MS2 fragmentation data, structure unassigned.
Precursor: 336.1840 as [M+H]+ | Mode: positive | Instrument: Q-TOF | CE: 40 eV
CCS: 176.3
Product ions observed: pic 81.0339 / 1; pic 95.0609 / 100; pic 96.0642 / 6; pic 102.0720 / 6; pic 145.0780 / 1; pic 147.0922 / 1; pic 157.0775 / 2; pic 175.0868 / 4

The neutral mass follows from [M+H]+ as 336.1840 - 1.0073 = 335.1767 Da.
Elemental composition C16H22FN5O2 (+2.9 ppm, RDBE 8), picked from 27 formulas within 10 ppm.
My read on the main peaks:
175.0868 C10H11N2O+, loss of C6H12FN3O
102.0720 C5H9FN+, loss of C11H14N4O2
95.0609 C5H7N2+, loss of C11H16FN3O2
Substructures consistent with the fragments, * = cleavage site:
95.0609 *Cc1ccnn1C
Compound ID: 3-{[(2S,4S)-4-fluoro-1-[(1-methyl-1H-pyrazol-5-yl)methyl]pyrrolidin-2-yl]methyl}-1-[(furan-3-yl)methyl]urea; molecular formula C16H22FN5O2; SMILES Cn1nccc1CN1CC(F)CC1CNC(=O)NCc1ccoc1
